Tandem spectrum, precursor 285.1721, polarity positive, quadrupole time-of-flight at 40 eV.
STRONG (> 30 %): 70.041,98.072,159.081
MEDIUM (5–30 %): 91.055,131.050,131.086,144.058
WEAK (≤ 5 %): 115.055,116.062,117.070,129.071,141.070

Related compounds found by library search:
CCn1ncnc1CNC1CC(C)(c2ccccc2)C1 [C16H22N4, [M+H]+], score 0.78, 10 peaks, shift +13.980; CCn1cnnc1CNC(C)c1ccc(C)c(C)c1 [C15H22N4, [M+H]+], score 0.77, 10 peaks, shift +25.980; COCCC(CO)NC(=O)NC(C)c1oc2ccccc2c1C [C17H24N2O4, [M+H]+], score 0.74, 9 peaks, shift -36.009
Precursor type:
[M+H]+
Molecular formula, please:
C16H20N4O
Which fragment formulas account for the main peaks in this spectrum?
159.081 C11H11O+, 131.086 C10H11+, 131.050 C9H7O+, 98.072 C4H8N3+, 70.041 C2H4N3+
Structure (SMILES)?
CCn1nncc1CNC(C)c1oc2ccccc2c1C
